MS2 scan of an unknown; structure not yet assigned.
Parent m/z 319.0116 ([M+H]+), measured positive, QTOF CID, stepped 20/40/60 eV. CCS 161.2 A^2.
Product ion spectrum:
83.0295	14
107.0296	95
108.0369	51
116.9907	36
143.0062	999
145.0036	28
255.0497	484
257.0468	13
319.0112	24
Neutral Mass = 318.0041
Precursor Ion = C12H10ClF2N2O2S+
Formula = C12H9ClF2N2O2S
Rdbe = 8
Groups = aniline nitrogen; sulfonamide; benzene ring; pyridine; aryl fluoride; aryl chloride
Smiles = O=S(=O)(Cc1ccc(F)c(Cl)c1)Nc1ccncc1F
